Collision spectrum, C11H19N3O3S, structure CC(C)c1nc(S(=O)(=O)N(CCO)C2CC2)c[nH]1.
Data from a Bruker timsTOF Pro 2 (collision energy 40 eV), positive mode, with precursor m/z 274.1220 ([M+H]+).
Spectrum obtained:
30-100%	173.0388 [C6H9N2O2S+], 109.0763 [C6H9N2+], 82.0659 [C5H8N+], 70.0656 [C4H8N+], 100.0760 [C5H10NO+]
5-30%	84.0811 [C5H10N+], 129.0485 [C5H9N2S+], 102.0920 [C5H12NO+], 110.0840 [C6H10N2+], 80.0498 [C5H6N+], 216.0809 [C8H14N3O2S+], 111.0916 [C6H11N2+], 102.0373 [C4H8NS+], 157.0433 [C6H9N2OS+], 68.0509 [C4H6N+], 158.0504
0-5%	191.0488, 92.0503 [C6H6N+], 95.0620 [C5H7N2+], 72.0812 [C4H10N+]
CCS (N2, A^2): 157.5
